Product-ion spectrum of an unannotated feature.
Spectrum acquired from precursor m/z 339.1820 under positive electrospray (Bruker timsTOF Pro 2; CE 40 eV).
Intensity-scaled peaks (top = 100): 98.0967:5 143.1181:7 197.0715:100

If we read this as [M+H]+, the neutral should be 339.1820 - 1.0073 = 338.1747 Da.
Accurate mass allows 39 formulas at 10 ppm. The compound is C19H22N4O2 (+1.3 ppm, 11 rings plus double bonds).
Product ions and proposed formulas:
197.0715 C12H9N2O+, loss of C7H14N2O
143.1181 C7H15N2O+, loss of C12H8N2O
98.0967 C6H12N+, loss of C13H11N3O2
Product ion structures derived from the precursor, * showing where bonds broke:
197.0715 *C(=O)Nc1ccnc(-c2ccccc2)c1
143.1181 *NC1CCCN(CC)C1=O
Formula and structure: C19H22N4O2; CCN1CCCC(NC(=O)Nc2ccnc(-c3ccccc3)c2)C1=O
